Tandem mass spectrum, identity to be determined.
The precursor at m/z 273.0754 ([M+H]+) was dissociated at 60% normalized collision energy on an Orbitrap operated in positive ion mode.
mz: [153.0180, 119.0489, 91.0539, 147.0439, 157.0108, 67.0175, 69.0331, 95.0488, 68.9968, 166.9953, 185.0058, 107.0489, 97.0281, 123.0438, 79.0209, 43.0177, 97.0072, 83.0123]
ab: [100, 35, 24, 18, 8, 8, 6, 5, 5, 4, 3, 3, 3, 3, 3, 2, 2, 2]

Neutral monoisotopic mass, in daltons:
272.0685
Which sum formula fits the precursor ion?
C15H13O5+
Identify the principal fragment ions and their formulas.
153.0180 C7H5O4+; 119.0489 C8H7O+; 91.0539 C7H7+
Looking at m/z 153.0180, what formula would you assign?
C7H5O4+
From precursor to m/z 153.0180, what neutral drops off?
C8H8O
Which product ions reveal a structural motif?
147.0439 = coumaroyl acylium, 91.0539 = benzyl/tropylium
What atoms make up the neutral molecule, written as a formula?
C15H12O5
How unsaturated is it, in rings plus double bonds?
10
What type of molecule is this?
Phenylpropanoids and polyketides > Linear 1,3-diarylpropanoids
Anyone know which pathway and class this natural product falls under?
Shikimates and Phenylpropanoids; Flavonoids
Groups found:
ketone; phenol; benzene ring
Which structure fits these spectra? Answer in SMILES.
O=C(C=Cc1ccc(O)cc1)c1c(O)cc(O)cc1O
Proper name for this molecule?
naringenin chalcone
